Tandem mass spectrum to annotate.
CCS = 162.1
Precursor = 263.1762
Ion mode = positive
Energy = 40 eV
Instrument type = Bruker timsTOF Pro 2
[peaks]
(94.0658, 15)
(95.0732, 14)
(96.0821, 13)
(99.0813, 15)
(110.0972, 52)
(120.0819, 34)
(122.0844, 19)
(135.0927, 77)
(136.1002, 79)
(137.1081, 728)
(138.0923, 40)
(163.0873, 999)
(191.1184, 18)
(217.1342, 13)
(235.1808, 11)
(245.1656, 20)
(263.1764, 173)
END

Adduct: [M+H]+
Formula: C15H22N2O2
Name: (2S,3S)-2-methyl-N-(2,4,6-trimethylpyridin-3-yl)oxane-3-carboxamide
Smiles: Cc1cc(C)c(NC(=O)C2CCCOC2C)c(C)n1
